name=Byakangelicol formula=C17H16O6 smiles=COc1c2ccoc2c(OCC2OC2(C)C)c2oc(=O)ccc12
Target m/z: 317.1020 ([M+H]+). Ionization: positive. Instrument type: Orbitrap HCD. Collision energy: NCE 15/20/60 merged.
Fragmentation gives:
67.054 131 C5H7+
85.064 146 C5H9O+
91.054 106
145.028 77
160.016 98
162.031 67
175.039 534 C10H7O3+
188.011 236 C10H4O4+
203.034 245 C11H7O4+
218.021 315 C11H6O5+
231.029 999 C12H7O5+
233.045 957 C12H9O5+
